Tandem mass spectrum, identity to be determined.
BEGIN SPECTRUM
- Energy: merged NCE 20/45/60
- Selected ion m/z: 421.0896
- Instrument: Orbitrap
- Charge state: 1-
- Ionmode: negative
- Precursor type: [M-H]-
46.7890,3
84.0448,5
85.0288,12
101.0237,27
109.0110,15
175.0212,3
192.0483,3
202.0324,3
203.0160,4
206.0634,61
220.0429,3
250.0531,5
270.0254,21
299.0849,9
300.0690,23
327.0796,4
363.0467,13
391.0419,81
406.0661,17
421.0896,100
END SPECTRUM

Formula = C19H22N2O5S2
Smiles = COc1ccc(NS(=O)(=O)c2cc3c(s2)CCN(C(=O)C2CC2)C3)cc1OC
Name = 5-CYCLOPROPANECARBONYL-N-(3,4-DIMETHOXYPHENYL)-4H,5H,6H,7H-THIENO[3,2-C]PYRIDINE-2-SULFONAMIDE
